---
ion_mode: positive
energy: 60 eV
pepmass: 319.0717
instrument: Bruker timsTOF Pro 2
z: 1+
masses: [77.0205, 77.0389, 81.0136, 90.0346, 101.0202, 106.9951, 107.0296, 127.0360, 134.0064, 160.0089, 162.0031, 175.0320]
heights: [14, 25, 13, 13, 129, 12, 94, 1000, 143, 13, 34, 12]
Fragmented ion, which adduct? [M+H]+. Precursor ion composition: C16H13F2N2OS+. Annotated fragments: 134.0064 C7H4NS+, 127.0360 C7H5F2+, 107.0296 C7H4F+. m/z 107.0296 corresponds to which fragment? C7H4F+. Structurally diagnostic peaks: 77.0389 = phenyl. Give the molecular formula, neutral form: C16H12F2N2OS. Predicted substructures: amide, benzene ring, thiazole, aryl fluoride. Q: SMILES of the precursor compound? CN(Cc1c(F)cccc1F)C(=O)c1ccc2ncsc2c1.
